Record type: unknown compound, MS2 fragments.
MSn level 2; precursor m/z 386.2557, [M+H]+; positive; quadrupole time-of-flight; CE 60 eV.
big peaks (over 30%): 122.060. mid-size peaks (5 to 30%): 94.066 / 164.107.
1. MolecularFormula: C21H31N5O2
2. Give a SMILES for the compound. Cc1cc(C(=O)N2CCCN(Cc3noc(C4CC4)n3)CC2)c(C)n1C(C)C
